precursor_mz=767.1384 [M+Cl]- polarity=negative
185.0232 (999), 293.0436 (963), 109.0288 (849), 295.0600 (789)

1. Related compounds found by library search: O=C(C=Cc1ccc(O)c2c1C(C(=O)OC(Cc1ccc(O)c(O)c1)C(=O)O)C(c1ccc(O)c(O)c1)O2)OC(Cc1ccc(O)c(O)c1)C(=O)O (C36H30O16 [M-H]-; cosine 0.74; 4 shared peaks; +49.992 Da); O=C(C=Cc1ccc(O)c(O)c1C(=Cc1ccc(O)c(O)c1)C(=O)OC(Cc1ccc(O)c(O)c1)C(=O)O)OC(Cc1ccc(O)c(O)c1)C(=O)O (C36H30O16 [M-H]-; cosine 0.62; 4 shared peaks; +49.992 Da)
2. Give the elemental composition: C37H32O16
3. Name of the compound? 9'-Methyl lithospermate B
4. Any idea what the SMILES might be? COC(=O)C(Cc1ccc(O)c(O)c1)OC(=O)C=Cc1ccc(O)c2c1C(C(=O)OC(Cc1ccc(O)c(O)c1)C(=O)O)C(c1ccc(O)c(O)c1)O2
5. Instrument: Orbitrap ID-X
6. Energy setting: NCE 60
